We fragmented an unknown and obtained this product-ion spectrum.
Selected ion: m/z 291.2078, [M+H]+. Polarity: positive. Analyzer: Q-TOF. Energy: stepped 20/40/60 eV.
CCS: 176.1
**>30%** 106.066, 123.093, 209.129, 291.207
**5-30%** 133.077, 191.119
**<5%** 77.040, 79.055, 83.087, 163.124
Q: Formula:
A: C17H26N2O2
Q: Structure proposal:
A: CCC(OC1CCCCC1)C(=O)NCc1ncccc1C
